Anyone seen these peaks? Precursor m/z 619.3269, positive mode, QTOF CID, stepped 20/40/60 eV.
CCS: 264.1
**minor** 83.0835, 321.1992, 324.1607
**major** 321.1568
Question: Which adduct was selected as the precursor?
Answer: [2M+Na]+
Question: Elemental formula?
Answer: C18H22N2O2
Question: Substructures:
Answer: amide, benzene ring, pyridine
Question: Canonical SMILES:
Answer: CCCCN(C(=O)c1cc(CC)[nH]c(=O)c1)c1ccccc1
